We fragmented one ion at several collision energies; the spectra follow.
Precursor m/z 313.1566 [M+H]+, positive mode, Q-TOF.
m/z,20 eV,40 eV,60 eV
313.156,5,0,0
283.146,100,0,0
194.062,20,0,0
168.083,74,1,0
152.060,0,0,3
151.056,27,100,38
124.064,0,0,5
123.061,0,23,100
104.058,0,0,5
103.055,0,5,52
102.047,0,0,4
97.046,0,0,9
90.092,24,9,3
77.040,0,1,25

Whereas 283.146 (C14H20FN2O3+) is the most intense fragment under gentle conditions, 123.061 (C8H8F+) prevails under harsh ones.
Formula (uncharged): C15H21FN2O4
Q: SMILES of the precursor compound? CC(CO)CNC(=O)NCCc1cc(F)cc2c1OCOC2
